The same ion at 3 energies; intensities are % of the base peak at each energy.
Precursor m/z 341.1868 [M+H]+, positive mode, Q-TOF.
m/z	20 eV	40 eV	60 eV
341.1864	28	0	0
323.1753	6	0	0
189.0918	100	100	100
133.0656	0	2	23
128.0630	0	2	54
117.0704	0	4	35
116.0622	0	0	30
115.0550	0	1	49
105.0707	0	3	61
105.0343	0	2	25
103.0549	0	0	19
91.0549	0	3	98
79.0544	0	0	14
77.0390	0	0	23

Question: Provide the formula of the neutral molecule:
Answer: C20H24N2O3
Question: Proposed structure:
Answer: C1CCCc2c(CNC(=O)c3ccc(C4CCOCC4)cc3)noc21
